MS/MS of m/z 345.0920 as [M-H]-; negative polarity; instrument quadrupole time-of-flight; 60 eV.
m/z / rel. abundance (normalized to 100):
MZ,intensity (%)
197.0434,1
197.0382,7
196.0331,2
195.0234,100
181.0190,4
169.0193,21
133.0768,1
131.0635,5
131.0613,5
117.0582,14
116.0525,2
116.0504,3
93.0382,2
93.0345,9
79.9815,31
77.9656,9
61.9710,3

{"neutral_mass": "346.0987", "precursor_ion": "C17H17N2O4S-", "fragments": "195.0234 C8H7N2O2S-; 169.0193 C7H7NO2S-; 79.9815 H2NO2S-", "formula": "C17H18N2O4S", "rdbe": "10", "groups": "amide, sulfonamide, benzene ring", "name": "1-(2-phenoxypropanoyl)-2,3-dihydro-1H-indole-6-sulfonamide", "smiles": "CC(Oc1ccccc1)C(=O)N1CCc2ccc(S(N)(=O)=O)cc21"}
